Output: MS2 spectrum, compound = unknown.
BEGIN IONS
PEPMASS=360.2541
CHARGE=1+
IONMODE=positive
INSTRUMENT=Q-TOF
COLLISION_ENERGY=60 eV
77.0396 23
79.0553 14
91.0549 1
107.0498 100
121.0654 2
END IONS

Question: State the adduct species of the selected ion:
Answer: [M+H]+
Question: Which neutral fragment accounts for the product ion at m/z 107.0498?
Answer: C15H27NO2
Question: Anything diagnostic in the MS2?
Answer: 77.0396 = phenyl
Question: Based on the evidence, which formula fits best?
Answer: C22H33NO3
Question: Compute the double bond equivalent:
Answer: 7
Question: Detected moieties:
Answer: alcohol; tertiary amine; benzene ring; pyrrolidine
Question: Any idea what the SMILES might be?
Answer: CC1(O)CCOCC1C1CCCN1Cc1ccccc1OC1CCCC1
